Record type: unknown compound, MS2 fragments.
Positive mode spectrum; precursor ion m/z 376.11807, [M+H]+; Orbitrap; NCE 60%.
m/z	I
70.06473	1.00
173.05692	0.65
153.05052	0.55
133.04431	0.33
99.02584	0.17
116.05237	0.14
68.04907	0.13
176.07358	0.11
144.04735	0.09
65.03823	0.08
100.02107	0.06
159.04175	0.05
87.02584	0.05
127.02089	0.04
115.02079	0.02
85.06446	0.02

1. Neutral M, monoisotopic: 375.1116
2. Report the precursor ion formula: C17H21F3NO3S+
3. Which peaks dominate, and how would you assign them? 173.05692 C9H8F3+; 153.05052 C9H7F2+; 70.06473 C4H8N+
4. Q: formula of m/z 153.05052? C9H7F2+
5. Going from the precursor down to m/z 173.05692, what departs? C8H13NO3S
6. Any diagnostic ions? 70.06473 = pyrrolinium (proline/pyrrolidine immonium)
7. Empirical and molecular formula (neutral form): C17H20F3NO3S
8. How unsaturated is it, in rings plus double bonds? 7
9. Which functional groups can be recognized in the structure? ester, amide, methoxy, thioether, benzene ring, pyrrolidine, trifluoromethyl
10. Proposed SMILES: COC(=O)CSC1CCN(C(=O)CCc2ccc(C(F)(F)F)cc2)C1
